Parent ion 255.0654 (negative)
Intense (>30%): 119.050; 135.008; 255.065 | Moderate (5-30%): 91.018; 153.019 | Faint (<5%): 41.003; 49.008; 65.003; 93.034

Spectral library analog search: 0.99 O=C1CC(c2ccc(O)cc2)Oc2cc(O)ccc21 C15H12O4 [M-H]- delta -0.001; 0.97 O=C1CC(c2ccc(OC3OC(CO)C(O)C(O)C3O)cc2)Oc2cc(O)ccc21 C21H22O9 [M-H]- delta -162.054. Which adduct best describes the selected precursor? [M-H]-. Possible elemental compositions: C10H13ClN4O2 (-0.1 ppm), C15H12O4 (-3.4 ppm), C8H17FN2O2S2 (+4.4 ppm); 15 CHNOPSFCl formulas within 5 ppm. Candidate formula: C15H12O4. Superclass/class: Linear 1,3-diarylpropanoids / Chalcones and dihydrochalcones. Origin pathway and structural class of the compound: Shikimates and Phenylpropanoids > Flavonoids > Chalcones. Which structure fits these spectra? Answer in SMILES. O=C(C=Cc1ccc(O)cc1)c1ccc(O)cc1O. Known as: isoliquiritigenin. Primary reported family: Fabaceae. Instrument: Orbitrap ID-X. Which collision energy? NCE 20/30/60 merged.
